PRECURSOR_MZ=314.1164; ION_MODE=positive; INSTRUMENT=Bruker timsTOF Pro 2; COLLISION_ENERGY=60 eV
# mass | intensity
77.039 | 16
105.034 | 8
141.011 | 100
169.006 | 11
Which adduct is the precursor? [M+H]+. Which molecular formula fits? C15H20ClNO4. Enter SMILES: C1COC(C)(COC)CN1Cc1ccc(C(=O)O)c(Cl)c1.
